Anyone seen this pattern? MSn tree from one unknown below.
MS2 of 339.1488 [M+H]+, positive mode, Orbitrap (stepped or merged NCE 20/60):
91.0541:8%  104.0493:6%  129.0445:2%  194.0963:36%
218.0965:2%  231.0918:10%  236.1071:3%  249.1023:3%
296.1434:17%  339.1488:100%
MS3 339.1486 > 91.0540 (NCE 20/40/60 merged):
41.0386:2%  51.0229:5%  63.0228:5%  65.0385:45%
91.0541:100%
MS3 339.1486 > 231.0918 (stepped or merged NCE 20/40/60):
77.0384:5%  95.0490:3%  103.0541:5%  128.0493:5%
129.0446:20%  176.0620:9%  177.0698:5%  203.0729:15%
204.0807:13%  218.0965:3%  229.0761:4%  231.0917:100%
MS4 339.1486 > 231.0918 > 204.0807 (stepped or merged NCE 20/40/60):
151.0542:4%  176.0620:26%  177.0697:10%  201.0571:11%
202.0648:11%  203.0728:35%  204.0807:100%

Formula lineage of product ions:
C23H19N2O+ -(C16H12N2O)-> C7H7+
C23H19N2O+ -(C7H8O)-> C16H11N2+ -(CHN)-> C15H10N+
Question: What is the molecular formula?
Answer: C23H18N2O
Question: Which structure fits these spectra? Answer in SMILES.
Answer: Cc1ccc(-n2c(-c3ccccc3)cc(-c3ccccc3)nc2=O)cc1
